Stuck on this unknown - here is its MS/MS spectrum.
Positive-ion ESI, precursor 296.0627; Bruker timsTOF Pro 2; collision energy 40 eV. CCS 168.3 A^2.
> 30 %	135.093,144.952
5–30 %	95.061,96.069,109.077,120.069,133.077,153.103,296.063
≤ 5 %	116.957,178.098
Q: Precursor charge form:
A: [M+H]+
Q: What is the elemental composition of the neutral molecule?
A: C13H14ClN3OS
Q: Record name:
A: 5-chloro-N-{2-methyl-5H,6H,7H,8H-imidazo[1,2-a]pyridin-6-yl}thiophene-2-carboxamide
Q: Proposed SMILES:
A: Cc1cn2c(n1)CCC(NC(=O)c1ccc(Cl)s1)C2
